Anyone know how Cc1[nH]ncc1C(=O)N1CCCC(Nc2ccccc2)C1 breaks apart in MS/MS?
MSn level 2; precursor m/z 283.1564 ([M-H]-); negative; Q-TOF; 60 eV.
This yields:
190.0989 <13%>, 145.0771 <7%>, 136.0508 <6%>, 118.0672 <18%>, 108.0330 <7%>, 107.0628 <2%>, 106.0417 <3%>, 92.0505 <100%>, 81.0457 <26%>, 80.0382 <7%>
Collision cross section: 173.8
